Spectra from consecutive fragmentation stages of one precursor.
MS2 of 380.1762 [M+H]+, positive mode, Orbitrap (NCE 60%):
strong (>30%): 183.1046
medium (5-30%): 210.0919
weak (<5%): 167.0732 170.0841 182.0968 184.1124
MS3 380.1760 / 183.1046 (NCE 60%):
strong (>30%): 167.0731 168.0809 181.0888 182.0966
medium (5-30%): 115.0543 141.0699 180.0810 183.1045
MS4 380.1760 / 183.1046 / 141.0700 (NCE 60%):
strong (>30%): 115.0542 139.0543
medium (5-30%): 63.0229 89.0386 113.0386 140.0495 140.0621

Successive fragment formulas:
C25H22N3O+, minus C12H9N2O gives C13H13N+, minus C2H4N gives C11H9+
formula: C25H21N3O
class: Pyridines and derivatives / Phenylpyridines
smiles: Cc1cc(-c2ccc(CC(=O)Nc3ccc(-c4cccnc4)cc3)cc2)ccn1
name: Wnt-C59
